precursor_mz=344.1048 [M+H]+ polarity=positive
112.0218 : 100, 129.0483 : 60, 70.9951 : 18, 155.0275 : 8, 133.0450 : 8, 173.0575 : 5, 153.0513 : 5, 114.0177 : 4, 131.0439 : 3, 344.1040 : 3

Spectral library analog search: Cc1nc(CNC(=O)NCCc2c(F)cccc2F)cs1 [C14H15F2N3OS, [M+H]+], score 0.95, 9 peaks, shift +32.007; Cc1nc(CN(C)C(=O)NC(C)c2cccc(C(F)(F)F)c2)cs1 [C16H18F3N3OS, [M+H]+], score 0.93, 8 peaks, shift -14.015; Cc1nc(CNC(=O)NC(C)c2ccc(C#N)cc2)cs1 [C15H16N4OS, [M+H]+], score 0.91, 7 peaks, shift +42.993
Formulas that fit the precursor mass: C11H18N7O2PS (-1.5 ppm), C15H16F3N3OS (+2.6 ppm), C17H17N3O3S (-4.5 ppm), C10H23ClN5O2PS (-6.8 ppm); 81 CHNOPSFCl formulas within 10 ppm
Give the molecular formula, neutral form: C15H16F3N3OS
Molecular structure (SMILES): Cc1nc(CNC(=O)NC(C)c2ccccc2C(F)(F)F)cs1
Instrument: Bruker timsTOF Pro 2
Collision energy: 20/40/60 eV combined
Collision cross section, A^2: 171.9
